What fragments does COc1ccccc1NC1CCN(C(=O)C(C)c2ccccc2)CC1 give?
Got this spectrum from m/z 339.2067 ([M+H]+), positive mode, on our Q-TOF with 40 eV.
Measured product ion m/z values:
```text
77.039=4 "C6H5+"
79.055=3 "C6H7+"
84.081=71 "C5H10N+"
103.055=4 "C8H7+"
105.070=100 "C8H9+"
109.052=3 "C6H7NO+"
124.076=4 "C7H10NO+"
136.076=2 "C8H10NO+"
146.097=5 "C10H12N+"
216.138=7 "C14H18NO+"
```
